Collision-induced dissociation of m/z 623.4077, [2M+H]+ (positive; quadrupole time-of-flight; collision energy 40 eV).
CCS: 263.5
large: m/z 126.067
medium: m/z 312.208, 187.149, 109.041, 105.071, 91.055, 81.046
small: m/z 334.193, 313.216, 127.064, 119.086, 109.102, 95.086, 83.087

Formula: C19H25N3O
Smiles: O=C(Cc1ccn[nH]1)NC(CC1CCCCC1)c1ccccc1
